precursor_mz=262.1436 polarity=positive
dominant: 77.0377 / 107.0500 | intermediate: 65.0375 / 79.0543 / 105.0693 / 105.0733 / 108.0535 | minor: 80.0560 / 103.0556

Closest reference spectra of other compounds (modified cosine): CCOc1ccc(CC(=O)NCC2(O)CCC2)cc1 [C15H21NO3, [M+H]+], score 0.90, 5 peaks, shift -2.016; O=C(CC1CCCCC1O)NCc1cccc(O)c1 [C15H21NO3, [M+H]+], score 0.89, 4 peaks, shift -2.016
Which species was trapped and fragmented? [M+H-H2O]+
Formulas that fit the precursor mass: C15H21NO4 (-0.6 ppm), C10H22ClN5O2 (+2.5 ppm), C8H18F5N5 (-4.8 ppm); 14 CHNOPSFCl formulas within 10 ppm
Neutral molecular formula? C15H21NO4
Tentative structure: CC(O)(C(=O)NCc1ccc(OCCO)cc1)C1CC1
Instrument: Bruker timsTOF Pro 2
Collision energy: 60 eV
CCS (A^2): 169.0
